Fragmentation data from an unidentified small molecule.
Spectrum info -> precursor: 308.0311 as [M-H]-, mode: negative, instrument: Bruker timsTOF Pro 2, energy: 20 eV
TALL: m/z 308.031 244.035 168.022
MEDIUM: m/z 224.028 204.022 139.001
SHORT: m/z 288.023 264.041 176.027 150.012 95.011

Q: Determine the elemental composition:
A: C12H11ClF3NO3
Q: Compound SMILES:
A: Cc1cc(Cl)ccc1C(=O)NC(CC(=O)O)C(F)(F)F
Q: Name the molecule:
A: 3-[(4-chloro-2-methylphenyl)formamido]-4,4,4-trifluorobutanoic acid
